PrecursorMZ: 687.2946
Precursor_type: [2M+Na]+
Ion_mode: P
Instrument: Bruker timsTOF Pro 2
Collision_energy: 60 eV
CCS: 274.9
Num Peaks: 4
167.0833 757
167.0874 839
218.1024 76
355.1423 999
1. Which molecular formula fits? C21H20N2O2
2. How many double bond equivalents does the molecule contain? 13
3. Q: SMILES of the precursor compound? c1ccccc1C(OCC(=O)Nc1ccc(C)cn1)c1ccccc1
